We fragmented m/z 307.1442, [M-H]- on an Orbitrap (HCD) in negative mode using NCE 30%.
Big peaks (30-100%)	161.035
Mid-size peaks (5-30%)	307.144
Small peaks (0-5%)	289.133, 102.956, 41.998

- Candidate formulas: C16H24ClF3 (-1.3 ppm), C12H17FN8O (+1.8 ppm), C19H20N2O2 (-3.2 ppm), C17H19F3N2 (+4.7 ppm); 14 CHNOPSFCl formulas within 5 ppm
- what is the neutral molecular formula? C19H20N2O2
- Suggested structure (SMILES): NC(=O)c1ccccc1NC(=O)C1(c2ccccc2)CCCC1
